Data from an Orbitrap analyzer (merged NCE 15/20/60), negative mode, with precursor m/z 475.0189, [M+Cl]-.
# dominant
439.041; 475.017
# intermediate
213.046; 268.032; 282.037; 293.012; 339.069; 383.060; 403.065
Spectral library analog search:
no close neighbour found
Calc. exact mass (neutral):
440.0499
What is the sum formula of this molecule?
C18H12ClF3N4O4
Parent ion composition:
C18H12Cl2F3N4O4-
Annotated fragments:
439.041 C18H11ClF3N4O4-; 403.065 C18H10F3N4O4-; 383.060 C18H9F2N4O4-
Class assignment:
Quinolines and derivatives / Quinoline carboxylic acids
Name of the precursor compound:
Delafloxacin
Predicted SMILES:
Nc1nc(-n2cc(C(=O)O)c(=O)c3cc(F)c(N4CC(O)C4)c(Cl)c32)c(F)cc1F
